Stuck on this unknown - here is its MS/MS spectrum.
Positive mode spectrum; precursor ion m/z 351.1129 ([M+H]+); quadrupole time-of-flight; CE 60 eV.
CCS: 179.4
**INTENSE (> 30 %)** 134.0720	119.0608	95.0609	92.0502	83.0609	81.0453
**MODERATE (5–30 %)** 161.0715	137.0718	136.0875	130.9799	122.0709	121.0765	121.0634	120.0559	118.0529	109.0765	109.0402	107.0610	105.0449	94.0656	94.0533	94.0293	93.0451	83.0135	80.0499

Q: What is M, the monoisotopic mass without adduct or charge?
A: 350.1049
Q: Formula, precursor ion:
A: C15H19N4O4S+
Q: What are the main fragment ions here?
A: 134.0720 C7H8N3+, 119.0608 C7H7N2+, 95.0609 C5H7N2+, 83.0609 C4H7N2+, 81.0453 C4H5N2+
Q: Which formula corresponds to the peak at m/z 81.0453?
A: C4H5N2+
Q: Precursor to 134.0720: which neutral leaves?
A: C8H11NO4S
Q: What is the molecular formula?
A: C15H18N4O4S
Q: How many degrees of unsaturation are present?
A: 9
Q: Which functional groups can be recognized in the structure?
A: lactam, sulfonamide, furan, pyrazole
Q: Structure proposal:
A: Cn1nccc1C1C(NS(=O)(=O)c2ccco2)CC(=O)N1C1CC1
